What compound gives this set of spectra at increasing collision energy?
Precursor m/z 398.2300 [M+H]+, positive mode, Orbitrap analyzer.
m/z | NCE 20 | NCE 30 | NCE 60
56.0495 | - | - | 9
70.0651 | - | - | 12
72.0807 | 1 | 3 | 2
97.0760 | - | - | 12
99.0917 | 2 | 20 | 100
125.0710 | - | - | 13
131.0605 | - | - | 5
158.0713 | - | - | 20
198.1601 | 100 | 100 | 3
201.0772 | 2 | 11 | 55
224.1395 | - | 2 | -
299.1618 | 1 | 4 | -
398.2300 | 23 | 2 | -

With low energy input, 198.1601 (C10H20N3O+) is the prominent product ion; with high energy input, 99.0917 (C5H11N2+) is.
- Write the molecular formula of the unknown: C20H27N7O2
- Molecular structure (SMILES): O=C(CN1CCN(C(=O)NCc2cccnc2-n2ccnc2)CC1)N1CCCC1
